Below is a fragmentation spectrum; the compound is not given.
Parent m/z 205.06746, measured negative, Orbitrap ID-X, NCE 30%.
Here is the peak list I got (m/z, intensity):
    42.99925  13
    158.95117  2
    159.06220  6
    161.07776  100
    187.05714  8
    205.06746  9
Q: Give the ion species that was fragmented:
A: [M-H]-
Q: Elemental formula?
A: C10H11BO4
Q: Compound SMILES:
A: O=C(O)CCc1cccc2c1B(O)OC2
